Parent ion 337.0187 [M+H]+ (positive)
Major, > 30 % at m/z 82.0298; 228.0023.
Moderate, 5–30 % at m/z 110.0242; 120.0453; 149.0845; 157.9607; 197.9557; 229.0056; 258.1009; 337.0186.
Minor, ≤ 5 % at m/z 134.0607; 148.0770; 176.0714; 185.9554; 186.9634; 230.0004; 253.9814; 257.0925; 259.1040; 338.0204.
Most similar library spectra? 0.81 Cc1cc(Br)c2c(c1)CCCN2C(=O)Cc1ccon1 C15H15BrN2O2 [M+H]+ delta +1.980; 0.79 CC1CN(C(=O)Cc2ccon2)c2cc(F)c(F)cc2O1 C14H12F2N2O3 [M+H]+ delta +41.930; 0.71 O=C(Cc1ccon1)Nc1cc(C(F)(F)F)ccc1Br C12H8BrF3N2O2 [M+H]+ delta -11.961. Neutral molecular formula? C14H13BrN2O3. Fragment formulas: 258.1009 C14H14N2O3+, 253.9814 C10H9BrNO2+, 228.0023 C9H11BrNO+, 197.9557 C7H5BrNO+, 157.9607 C5H5BrN+, 149.0845 C9H11NO+, 110.0242 C5H4NO2+, 82.0298 C4H4NO+. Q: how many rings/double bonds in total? 9. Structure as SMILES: CC1CN(C(=O)Cc2ccon2)c2cc(Br)ccc2O1. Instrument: Bruker timsTOF Pro 2. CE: stepped 20/40/60 eV. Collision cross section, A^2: 165.4.
